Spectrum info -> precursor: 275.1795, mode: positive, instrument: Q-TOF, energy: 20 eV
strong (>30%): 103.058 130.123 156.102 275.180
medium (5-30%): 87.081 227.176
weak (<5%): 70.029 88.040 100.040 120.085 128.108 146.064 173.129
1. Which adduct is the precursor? [M+H]+
2. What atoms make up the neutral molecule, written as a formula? C13H26N2O2S
3. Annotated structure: CCC(CSC)NC(=O)N1CCOC(C)(CC)C1
4. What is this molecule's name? 2-ethyl-2-methyl-N-[1-(methylsulfanyl)butan-2-yl]morpholine-4-carboxamide
